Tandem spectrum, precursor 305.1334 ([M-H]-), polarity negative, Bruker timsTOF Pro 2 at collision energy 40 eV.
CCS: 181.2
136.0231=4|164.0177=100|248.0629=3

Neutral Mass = 306.1402
Candidate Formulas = C16H22N2O2S (+1.6 ppm), C11H22F4N2OS (+5.8 ppm), C12H22N2O7 (-6.6 ppm), C8H21ClF2N6O2 (+7.9 ppm), C18H20F2O2 (-8.0 ppm); 33 CHNOPSFCl formulas within 10 ppm
Formula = C16H22N2O2S
Groups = amide; lactam; thioether; benzene ring
Name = N-[4-(tert-butylsulfanyl)-2-methylphenyl]-5-oxopyrrolidine-2-carboxamide
Smiles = C1(=O)CCC(C(=O)Nc2ccc(SC(C)(C)C)cc2C)N1
